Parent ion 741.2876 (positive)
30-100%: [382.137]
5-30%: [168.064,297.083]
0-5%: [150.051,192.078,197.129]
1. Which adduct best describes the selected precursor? [2M+Na]+
2. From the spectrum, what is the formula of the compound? C18H21N3O5
3. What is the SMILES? CC(C)c1noc(-c2ccccc2C(=O)N2CCOC(CC(=O)O)C2)n1
4. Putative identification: 2-(4-{2-[3-(propan-2-yl)-1,2,4-oxadiazol-5-yl]benzoyl}morpholin-2-yl)acetic acid
5. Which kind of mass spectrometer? Bruker timsTOF Pro 2
6. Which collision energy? 60 eV
7. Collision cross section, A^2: 256.7
